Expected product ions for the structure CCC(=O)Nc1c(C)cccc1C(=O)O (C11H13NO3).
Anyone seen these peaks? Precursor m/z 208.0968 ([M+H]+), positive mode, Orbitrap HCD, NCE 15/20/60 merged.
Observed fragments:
	57.033 <4> <C3H5O+>
	79.054 <28> <C6H7+>
	95.049 <9> <C6H7O+>
	106.065 <27> <C7H8N+>
	134.060 <100> <C8H8NO+>
	152.070 <10> <C8H10NO2+>
	190.086 <9> <C11H12NO2+>
